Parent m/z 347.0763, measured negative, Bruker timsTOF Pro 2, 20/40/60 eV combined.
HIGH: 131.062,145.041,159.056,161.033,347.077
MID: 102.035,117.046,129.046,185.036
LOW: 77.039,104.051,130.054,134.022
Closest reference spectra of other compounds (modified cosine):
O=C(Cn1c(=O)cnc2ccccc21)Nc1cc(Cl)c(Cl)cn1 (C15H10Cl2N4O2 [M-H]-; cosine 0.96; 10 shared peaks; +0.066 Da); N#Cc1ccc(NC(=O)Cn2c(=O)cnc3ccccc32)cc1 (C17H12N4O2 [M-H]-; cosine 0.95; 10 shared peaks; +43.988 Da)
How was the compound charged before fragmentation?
[M-H]-
Predicted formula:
C16H11F3N4O2
Which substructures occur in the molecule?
amide, benzene ring, pyridine, trifluoromethyl
Annotated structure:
O=C(Cn1c(=O)cnc2ccccc21)Nc1cc(C(F)(F)F)ccn1
